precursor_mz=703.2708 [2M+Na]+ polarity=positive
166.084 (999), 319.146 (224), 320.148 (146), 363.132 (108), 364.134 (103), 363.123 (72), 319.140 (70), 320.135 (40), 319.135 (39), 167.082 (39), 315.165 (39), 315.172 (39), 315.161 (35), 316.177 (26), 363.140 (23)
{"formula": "C19H20N2O4", "fragments": "363.132 C19H20N2NaO4+, 167.082 C8H11N2O2+, 166.084 C7H13NNaO2+", "smiles": "O=C(O)c1cccc(C(=O)N(Cc2ccccc2)CC2CCCO2)n1", "name": "6-{benzyl[(oxolan-2-yl)methyl]carbamoyl}pyridine-2-carboxylic acid", "instrument": "Bruker timsTOF Pro 2", "collision_energy": "60 eV", "ccs": "259.9"}
